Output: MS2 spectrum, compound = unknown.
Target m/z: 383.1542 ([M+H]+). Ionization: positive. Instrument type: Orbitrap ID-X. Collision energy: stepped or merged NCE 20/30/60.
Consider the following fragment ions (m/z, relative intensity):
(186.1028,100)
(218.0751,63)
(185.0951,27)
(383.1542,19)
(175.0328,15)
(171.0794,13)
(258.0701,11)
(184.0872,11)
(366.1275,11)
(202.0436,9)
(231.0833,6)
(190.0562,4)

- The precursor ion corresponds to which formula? C20H23N4O2S+
- Assign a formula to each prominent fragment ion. 366.1275 C20H20N3O2S+; 258.0701 C13H12N3OS+; 218.0751 C11H12N3S+; 202.0436 C10H8N3S+; 186.1028 C11H12N3+; 184.0872 C11H10N3+
- Losses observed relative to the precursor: H3N (ammonia) to 366.1275
- Based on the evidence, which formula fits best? C20H22N4O2S
- Notes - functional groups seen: amide, thioether, benzene ring
- Title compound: A2ti-1
- SMILES: c1(CC)ccccc1-n1c(COc2ccccc2C)nnc1SCC(N)=O
